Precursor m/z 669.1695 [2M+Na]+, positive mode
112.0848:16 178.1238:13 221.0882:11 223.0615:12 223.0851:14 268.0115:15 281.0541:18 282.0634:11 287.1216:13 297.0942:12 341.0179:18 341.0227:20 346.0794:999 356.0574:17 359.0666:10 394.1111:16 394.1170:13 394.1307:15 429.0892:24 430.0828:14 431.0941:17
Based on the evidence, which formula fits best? C15H15F2N3OS
Main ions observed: 346.0794 C15H15F2N3NaOS+
Q: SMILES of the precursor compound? c1(F)cc(F)cc2c1CCN(C(=O)NCc1scnc1C)C2
Annotated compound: 5,7-difluoro-N-[(4-methyl-1,3-thiazol-5-yl)methyl]-1,2,3,4-tetrahydroisoquinoline-2-carboxamide
Instrument: Bruker timsTOF Pro 2
CE: 20/40/60 eV combined
CCS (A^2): 236.7
